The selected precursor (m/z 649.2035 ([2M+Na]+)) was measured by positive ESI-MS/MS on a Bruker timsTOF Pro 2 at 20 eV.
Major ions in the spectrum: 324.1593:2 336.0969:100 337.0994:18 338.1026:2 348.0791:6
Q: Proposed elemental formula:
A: C16H15N3O4
